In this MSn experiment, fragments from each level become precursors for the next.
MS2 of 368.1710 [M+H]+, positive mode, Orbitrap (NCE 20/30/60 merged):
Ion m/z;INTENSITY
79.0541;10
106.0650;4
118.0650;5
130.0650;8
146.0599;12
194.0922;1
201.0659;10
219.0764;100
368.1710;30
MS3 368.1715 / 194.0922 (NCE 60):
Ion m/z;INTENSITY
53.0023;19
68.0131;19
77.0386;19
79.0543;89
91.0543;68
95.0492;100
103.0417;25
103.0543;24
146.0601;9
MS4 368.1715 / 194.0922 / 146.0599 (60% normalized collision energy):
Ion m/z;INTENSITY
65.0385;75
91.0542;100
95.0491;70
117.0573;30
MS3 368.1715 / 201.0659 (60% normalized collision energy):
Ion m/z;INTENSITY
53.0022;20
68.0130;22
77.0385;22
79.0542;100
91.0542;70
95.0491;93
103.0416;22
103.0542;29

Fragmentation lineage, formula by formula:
C19H22N5O3+, minus C10H10N2O gives C9H12N3O2+, minus H4N2O gives C9H8NO+
C19H22N5O3+, minus C8H13N3O gives C11H9N2O2+
{"formula": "C19H21N5O3", "smiles": "Cc1ccc(-n2[nH]c(C(=O)N3CCC(c4nc(C)no4)CC3)cc2=O)cc1"}
